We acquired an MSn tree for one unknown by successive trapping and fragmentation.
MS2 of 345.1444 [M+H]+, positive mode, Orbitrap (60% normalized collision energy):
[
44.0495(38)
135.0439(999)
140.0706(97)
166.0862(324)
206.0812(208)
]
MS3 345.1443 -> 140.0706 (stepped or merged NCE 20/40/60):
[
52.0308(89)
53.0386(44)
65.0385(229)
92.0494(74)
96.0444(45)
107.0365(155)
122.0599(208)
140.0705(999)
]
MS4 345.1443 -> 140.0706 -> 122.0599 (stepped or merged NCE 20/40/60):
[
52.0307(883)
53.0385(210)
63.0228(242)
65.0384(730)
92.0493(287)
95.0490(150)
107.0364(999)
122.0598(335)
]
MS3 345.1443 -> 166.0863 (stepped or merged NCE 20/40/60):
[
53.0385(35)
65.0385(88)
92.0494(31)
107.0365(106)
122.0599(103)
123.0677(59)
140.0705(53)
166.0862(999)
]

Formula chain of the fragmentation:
C18H21N2O5+ -(C11H11NO3)-> C7H10NO2+ -(H2O)-> C7H8NO+
C18H21N2O5+ -(C9H9NO3)-> C9H12NO2+
Give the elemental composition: C18H20N2O5
Top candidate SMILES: COc1cc(C)n(CCNC(=O)Cc2ccc3c(c2)OCO3)c(=O)c1
